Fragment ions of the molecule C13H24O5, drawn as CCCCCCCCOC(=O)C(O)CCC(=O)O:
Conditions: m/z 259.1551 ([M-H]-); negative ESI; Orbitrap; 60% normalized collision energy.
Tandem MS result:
44.9977=216
57.0341=957
85.0291=443
101.0240=863
125.0968=96
127.1124=1000
